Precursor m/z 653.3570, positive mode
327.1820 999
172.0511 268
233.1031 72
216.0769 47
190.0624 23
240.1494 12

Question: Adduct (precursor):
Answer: [2M+H]+
Question: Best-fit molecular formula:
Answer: C18H22N4O2
Question: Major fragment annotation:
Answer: 327.1820 C18H23N4O2+; 233.1031 C11H13N4O2+; 216.0769 C11H10N3O2+; 172.0511 C9H6N3O+
Question: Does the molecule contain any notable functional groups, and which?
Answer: amide; benzene ring; morpholine
Question: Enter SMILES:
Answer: O=C(c1cccc(-c2ncn[nH]2)c1)N1CCOC2(CCCCC2)C1
Question: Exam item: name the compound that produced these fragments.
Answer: 4-[3-(1H-1,2,4-triazol-5-yl)benzoyl]-1-oxa-4-azaspiro[5.5]undecane
Question: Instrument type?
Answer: Bruker timsTOF Pro 2
Question: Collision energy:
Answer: 20/40/60 eV combined
Question: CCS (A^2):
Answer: 256.3
